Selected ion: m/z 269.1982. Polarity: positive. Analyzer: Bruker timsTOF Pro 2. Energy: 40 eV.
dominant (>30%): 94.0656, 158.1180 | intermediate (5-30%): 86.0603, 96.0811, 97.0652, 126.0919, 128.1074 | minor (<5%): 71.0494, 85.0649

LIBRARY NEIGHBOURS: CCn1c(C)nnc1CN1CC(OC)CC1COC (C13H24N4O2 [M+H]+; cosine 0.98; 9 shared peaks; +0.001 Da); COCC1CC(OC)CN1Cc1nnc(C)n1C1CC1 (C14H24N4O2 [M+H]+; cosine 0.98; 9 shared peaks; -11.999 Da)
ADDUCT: [M+H]+
FORMULA: C13H24N4O2
SMILES: CCCn1ncnc1CN1CC(OC)CC1COC
NAME: 5-{[(2S,4S)-4-methoxy-2-(methoxymethyl)pyrrolidin-1-yl]methyl}-1-propyl-1H-1,2,4-triazole
